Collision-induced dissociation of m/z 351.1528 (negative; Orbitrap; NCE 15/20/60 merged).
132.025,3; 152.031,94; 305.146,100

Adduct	[M+HCOO]-
Formula	C17H20F2N2O
Fragments	305.146 C17H19F2N2O-; 152.031 C8H4F2N-; 132.025 C8H3FN-
Smiles	C1CC(C)(C)CCC1NC(=O)c1cc2c(F)cc(F)cc2[nH]1
